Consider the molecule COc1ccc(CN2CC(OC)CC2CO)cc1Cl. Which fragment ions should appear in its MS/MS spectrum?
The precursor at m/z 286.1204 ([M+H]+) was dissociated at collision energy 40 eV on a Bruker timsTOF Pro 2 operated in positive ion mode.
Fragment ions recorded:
      Mass   Relative assignment
================================
   155.027        100   C8H8ClO+
   105.034         12     C7H5O+
    77.040         10      C6H5+
